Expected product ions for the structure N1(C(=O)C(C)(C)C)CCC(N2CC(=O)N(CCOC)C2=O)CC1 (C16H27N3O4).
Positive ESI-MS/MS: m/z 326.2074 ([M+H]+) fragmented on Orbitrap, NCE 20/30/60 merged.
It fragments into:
>30%: 57.0696 [C4H9+]
5-30%: 84.0804 [C5H10N+],242.1500 [C11H20N3O3+],326.2076 [C16H28N3O4+]
<5%: 56.0492 [C3H6N+]
